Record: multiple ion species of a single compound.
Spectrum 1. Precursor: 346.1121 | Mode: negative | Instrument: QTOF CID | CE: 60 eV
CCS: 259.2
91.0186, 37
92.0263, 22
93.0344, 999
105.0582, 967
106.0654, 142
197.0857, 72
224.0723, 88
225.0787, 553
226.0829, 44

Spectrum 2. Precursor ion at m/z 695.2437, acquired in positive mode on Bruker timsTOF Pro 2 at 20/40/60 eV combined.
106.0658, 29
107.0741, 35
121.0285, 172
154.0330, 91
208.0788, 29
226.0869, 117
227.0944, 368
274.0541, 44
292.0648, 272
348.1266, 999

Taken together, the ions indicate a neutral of 347.1194 from 346.1121 as [M-H]-; 347.1182 from 695.2437 as [2M+H]+.
Q: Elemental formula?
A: C18H21NO4S
Q: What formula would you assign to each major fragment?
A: from the [2M+H]+ precursor, 348.1266 C18H22NO4S+, 292.0648 C14H14NO4S+, 226.0869 C14H12NO2+, 154.0330 C7H8NOS+, 121.0285 C7H5O2+
Q: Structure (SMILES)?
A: CC(C)(C)S(=O)(=O)Cc1cccc(NC(=O)c2ccccc2O)c1
